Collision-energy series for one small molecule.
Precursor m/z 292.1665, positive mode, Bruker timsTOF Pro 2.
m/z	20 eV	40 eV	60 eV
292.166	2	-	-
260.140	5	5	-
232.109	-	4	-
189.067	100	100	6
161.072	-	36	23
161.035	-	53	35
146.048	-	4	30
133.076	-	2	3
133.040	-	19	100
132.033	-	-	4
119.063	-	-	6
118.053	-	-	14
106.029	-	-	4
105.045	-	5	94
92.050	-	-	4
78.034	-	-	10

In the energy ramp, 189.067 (C10H9N2O2+) starts as the base peak and 133.040 (C7H5N2O+) ends as it.
Which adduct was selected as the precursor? [M+H]+
Based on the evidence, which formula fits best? C15H21N3O3
Name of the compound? N,1-diethyl-N-(2-methoxyethyl)-2-oxo-2,3-dihydro-1H-1,3-benzodiazole-5-carboxamide
Structure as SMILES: CCN(CCOC)C(=O)c1ccc2c(c1)[nH]c(=O)n2CC
